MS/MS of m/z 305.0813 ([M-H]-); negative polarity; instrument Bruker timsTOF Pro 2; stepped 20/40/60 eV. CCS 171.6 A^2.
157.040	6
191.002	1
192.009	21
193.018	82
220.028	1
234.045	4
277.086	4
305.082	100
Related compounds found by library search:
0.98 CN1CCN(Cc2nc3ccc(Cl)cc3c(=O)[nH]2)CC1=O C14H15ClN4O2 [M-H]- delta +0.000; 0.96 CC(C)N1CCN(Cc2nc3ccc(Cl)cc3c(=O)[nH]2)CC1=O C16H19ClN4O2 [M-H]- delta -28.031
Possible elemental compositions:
C6H17Cl2FN8O (-0.2 ppm), C14H15ClN4O2 (+0.7 ppm), C12H14N6O2S (-4.3 ppm), C8H20Cl2N4O4 (+7.9 ppm), C15H18N2OS2 (+8.2 ppm); 66 CHNOPSFCl formulas within 10 ppm
MolecularFormula:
C14H15ClN4O2
DBE:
9
Please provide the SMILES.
CC1CN(Cc2nc3ccc(Cl)cc3c(=O)[nH]2)CC(=O)N1
